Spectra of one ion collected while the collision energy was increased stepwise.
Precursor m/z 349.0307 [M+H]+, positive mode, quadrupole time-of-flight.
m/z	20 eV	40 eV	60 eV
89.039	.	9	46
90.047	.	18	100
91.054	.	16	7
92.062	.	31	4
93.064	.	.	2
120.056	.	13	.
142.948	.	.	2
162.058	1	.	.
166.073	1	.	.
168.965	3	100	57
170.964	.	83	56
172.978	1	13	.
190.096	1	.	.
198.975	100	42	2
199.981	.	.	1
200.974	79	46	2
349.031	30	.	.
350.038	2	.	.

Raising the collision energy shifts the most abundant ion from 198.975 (C8H8BrO+) to 90.047 (C7H6+).
fragments: 198.975 C8H8BrO+, 168.965 C7H6Br+, 92.062 C7H8+, 91.054 C7H7+, 90.047 C7H6+, 89.039 C7H5+
formula: C14H13BrN4O2
smiles: COc1ccc(Br)cc1Cn1cnc2c(cnn2C)c1=O
